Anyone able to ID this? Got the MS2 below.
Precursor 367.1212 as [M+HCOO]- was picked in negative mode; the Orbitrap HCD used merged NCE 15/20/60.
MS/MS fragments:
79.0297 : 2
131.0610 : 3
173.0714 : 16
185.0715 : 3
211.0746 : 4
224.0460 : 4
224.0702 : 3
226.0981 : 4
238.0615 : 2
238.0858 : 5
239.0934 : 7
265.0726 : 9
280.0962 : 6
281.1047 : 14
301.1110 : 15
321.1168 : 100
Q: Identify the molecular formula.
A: C15H16F2N4O2
Q: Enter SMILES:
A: CC(=O)Nc1cc(C(=O)Nc2cnn(C)c2C(F)F)ccc1C
